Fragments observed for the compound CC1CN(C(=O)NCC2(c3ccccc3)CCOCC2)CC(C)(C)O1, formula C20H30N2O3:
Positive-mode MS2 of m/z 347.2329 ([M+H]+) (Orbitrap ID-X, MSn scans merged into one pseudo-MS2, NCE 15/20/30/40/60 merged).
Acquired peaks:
347.233	466	C20H31N2O3+
218.118	24	C13H16NO2+
156.102	75	C8H14NO2+
130.123	999	C7H16NO+
129.070	66	C10H9+
112.112	355	C7H14N+
95.086	52	C7H11+
91.054	60	C7H7+
84.044	62	C4H6NO+
82.065	22	C5H8N+
73.065	191	C4H9O+
70.065	71	C4H8N+
67.054	27	C5H7+
58.065	32	C3H8N+
56.050	45	C3H6N+
56.013	111	C2H2NO+
55.054	253	C4H7+
43.054	21	C3H7+
42.034	24	C2H4N+
41.039	23	C3H5+
